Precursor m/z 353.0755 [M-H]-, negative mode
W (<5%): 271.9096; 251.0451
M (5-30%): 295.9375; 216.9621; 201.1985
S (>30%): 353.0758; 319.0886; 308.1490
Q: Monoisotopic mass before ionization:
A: 354.0820
Q: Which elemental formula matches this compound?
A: C14H18N4O3S2
Q: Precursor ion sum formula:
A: C14H17N4O3S2-
Q: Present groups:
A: sulfonamide; urea; benzene ring; thiazole
Q: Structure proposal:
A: Cc1cnc(NC(=O)NCc2ccc(S(=O)(=O)N(C)C)cc2)s1
Q: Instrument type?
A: Bruker timsTOF Pro 2
Q: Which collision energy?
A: 20 eV
Q: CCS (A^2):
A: 206.8
